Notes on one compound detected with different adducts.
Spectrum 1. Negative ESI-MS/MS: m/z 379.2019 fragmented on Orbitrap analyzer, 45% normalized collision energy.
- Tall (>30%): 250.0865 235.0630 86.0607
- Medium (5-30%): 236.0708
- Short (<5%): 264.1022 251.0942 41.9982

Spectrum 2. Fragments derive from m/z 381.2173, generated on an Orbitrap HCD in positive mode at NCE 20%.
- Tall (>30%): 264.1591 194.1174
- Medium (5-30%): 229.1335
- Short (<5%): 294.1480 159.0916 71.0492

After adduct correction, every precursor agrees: 380.2092 from 379.2019 as [M-H]-; 380.2100 from 381.2173 as [M+H]+.
- What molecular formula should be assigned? C23H28N2O3
- Assign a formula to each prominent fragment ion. from the [M-H]- precursor, 250.0865 C16H12NO2-; 86.0607 C4H8NO-; 41.9982 CNO-
- Resolved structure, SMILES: CCOc1ccc(C(CNC(=O)C(C)C)c2c[nH]c3ccccc23)cc1OC
